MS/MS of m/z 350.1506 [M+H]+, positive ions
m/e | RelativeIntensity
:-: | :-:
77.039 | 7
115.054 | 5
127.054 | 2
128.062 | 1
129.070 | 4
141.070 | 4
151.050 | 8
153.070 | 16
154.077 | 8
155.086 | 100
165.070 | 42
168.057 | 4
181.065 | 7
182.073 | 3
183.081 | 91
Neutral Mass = 349.1426
Candidate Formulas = C20H19N3O3 (+2.0 ppm), C17H23ClF3NO (+3.7 ppm), C11H25ClFN3O6 (+5.0 ppm), C11H26F2N3O3PS (+9.4 ppm); 64 CHNOPSFCl formulas within 10 ppm
Formula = C20H19N3O3
Fragments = 183.081 C13H11O+, 165.070 C13H9+, 155.086 C12H11+, 154.077 C12H10+, 153.070 C12H9+
Diagnostic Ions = 77.039 = phenyl
Name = 5,6-dimethyl-3-oxo-N-[(2-phenoxyphenyl)methyl]-2,3-dihydropyridazine-4-carboxamide
Smiles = O=C(NCc1ccccc1Oc1ccccc1)c1c(C)c(C)n[nH]c1=O
Instrument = Bruker timsTOF Pro 2
Collision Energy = 40 eV
Ccs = 179.2
